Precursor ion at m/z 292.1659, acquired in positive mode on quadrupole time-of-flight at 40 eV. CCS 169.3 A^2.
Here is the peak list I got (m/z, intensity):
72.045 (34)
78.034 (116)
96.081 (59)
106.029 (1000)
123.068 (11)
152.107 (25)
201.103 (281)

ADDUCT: [M+H]+
NEUTRAL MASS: 291.1583
PRECURSOR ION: C15H22N3O3+
FRAGMENTS: 201.103 C12H13N2O+, 106.029 C6H4NO+, 78.034 C5H4N+
FORMULA: C15H21N3O3
RDBE: 7
GROUPS: amide; alcohol; tertiary amine; nitrile; piperidine; furan
SMILES: CN(C)C(=O)CC1(O)CCCN(Cc2ccc(C#N)o2)C1
NAME: 2-{1-[(5-cyanofuran-2-yl)methyl]-3-hydroxypiperidin-3-yl}-N,N-dimethylacetamide
